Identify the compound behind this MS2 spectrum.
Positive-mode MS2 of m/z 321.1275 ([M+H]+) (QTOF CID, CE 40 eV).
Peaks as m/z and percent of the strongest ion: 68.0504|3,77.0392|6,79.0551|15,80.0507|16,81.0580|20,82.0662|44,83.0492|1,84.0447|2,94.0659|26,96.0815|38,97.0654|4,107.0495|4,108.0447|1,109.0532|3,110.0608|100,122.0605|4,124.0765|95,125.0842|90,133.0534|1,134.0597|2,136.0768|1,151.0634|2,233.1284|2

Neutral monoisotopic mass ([M+H]+): 321.1275 - 1.0073 = 320.1202 Da
formula_candidates=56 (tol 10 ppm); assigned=C16H20N2O3S; error=+2.4 ppm; rdbe=8
Breaking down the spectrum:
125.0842 C7H11NO+, loss of C9H10NO2S
124.0765 C7H10NO+, loss of C9H11NO2S
110.0608 C6H8NO+, loss of C10H13NO2S
96.0815 C6H10N+, loss of C10H11NO3S
94.0659 C6H8N+, loss of C10H13NO3S
82.0662 C5H8N+, loss of C11H13NO3S
81.0580 C5H7N+, loss of C11H14NO3S
80.0507 C5H6N+, loss of C11H15NO3S
79.0551 C6H7+, loss of C10H14N2O3S
Cleaved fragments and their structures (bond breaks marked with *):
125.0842 *Cc1ncc(C(C)C)o1
124.0765 *Cc1ncc(C(C)C)o1
110.0608 *c1ncc(C(C)C)o1
94.0659 *Nc1ccc(*)cc1
Everything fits 2-(methylsulfanyl)-N-(4-{[5-(propan-2-yl)-1,3-oxazol-2-yl]methoxy}phenyl)acetamide, C16H20N2O3S, SMILES CSCC(=O)Nc1ccc(OCc2ncc(C(C)C)o2)cc1.
